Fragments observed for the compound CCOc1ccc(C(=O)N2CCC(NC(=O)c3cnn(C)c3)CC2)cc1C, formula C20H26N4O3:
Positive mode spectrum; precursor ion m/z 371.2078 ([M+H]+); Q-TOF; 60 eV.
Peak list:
# <5%
109.0404
# 5-30%
77.0390,79.0547,163.0760
# >30%
107.0500,135.0451
Ion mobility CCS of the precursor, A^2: 200.7
